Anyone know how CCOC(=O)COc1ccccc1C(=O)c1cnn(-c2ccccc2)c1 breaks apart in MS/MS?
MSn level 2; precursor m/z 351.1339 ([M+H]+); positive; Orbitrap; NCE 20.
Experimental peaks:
- (123.0440,25)
- (151.0389,1000)
- (157.0759,34)
- (179.0702,600)
- (207.0651,633)
- (277.0971,105)
- (351.1334,70)
